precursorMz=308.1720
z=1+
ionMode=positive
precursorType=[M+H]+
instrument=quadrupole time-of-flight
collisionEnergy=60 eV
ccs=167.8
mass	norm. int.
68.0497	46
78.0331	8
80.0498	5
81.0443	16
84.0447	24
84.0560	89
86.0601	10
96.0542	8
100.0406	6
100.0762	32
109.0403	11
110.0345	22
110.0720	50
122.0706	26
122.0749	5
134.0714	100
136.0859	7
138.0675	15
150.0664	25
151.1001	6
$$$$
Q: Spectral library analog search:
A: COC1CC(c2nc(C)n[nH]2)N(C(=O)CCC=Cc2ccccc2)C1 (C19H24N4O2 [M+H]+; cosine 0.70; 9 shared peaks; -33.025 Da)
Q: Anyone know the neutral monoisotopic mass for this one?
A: 307.1644
Q: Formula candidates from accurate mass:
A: C14H21N5O3 (+0.9 ppm), C14H24ClF2N3 (+6.6 ppm), C12H20F3N5O (+8.9 ppm), C14H26FNO3S (+9.7 ppm); 14 CHNOPSFCl formulas within 10 ppm
Q: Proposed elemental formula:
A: C14H21N5O3
Q: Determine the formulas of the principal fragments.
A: 134.0714 C7H8N3+, 110.0720 C5H8N3+, 84.0560 C3H6N3+
Q: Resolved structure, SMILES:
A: COC1CC(c2nc(C)n[nH]2)N(C(=O)C2CN(C(C)=O)C2)C1
